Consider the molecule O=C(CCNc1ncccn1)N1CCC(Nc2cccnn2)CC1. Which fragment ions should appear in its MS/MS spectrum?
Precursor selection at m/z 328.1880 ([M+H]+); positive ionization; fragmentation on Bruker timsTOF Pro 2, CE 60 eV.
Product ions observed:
strong (>30%): 108.056
medium (5-30%): 79.030 81.045 84.081 96.056
CCS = 170.2
